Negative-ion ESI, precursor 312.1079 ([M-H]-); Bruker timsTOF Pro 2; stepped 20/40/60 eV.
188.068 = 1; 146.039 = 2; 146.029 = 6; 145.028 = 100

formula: C13H14F3N5O
smiles: c1(CN(C)C(=O)Cn2nnnc2C)cccc(C(F)(F)F)c1
